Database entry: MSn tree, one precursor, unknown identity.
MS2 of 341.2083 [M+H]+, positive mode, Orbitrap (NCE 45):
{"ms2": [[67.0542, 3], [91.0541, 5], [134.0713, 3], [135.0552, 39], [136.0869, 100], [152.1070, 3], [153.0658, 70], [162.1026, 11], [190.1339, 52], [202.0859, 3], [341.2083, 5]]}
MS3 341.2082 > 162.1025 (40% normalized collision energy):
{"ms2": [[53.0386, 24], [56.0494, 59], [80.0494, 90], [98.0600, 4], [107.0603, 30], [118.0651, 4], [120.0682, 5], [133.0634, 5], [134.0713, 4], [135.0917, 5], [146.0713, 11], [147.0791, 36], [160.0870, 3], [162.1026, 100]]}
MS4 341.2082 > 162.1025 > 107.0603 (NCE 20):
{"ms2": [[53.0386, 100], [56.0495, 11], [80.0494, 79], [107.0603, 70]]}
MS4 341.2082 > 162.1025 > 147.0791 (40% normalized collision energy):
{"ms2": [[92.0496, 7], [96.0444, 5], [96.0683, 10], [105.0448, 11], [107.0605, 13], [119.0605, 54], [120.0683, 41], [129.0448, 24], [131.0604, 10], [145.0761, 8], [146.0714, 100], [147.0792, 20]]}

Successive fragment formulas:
C18H25N6O+ -(C9H13N3O)-> C9H12N3+ -(C3H5N)-> C6H7N2+
C18H25N6O+ -(C9H13N3O)-> C9H12N3+ -(CH3)-> C8H9N3+
formula: C18H24N6O
smiles: CCc1cc(N2CCC(NC(=O)c3cc4n(n3)CCC4)CC2)ncn1
